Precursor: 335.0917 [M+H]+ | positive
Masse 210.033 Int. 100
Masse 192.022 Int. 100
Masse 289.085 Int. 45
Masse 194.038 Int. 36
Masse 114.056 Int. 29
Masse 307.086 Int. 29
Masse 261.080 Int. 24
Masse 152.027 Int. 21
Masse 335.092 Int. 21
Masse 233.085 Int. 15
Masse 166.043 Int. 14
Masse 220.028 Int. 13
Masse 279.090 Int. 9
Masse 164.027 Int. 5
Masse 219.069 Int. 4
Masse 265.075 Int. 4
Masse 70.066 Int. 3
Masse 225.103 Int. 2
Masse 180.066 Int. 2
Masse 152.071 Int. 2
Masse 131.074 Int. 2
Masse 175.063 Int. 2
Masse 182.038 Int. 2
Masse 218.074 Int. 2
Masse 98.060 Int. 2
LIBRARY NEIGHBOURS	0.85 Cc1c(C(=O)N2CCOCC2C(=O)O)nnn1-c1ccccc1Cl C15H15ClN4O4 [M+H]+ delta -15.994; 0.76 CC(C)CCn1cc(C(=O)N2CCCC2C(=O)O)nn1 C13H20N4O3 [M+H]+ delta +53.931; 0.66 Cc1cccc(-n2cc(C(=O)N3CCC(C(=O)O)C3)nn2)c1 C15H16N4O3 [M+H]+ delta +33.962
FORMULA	C15H15ClN4O3
FRAGMENTS	289.085 C14H14ClN4O+; 220.028 C10H7ClN3O+; 114.056 C5H8NO2+
NEUTRAL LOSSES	CH2O2 (formic acid (or H2O + CO)) to 289.085
DIAGNOSTIC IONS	70.066 = pyrrolinium (proline/pyrrolidine immonium)
GROUPS	carboxylic acid; amide; benzene ring; pyrrolidine; aryl chloride
SMILES	Cc1c(C(=O)N2CCCC2C(=O)O)nnn1-c1ccccc1Cl
INSTRUMENT	Bruker timsTOF Pro 2
COLLISION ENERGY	20 eV
CCS	173.4
